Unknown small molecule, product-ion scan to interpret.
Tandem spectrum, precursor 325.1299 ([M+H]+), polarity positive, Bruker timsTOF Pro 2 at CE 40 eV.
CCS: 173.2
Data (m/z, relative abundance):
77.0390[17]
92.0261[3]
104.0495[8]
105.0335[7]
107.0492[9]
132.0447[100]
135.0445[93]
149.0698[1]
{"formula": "C17H16N4O3", "smiles": "COc1ccc(-c2nc(CNc3ccccc3C(N)=O)no2)cc1"}
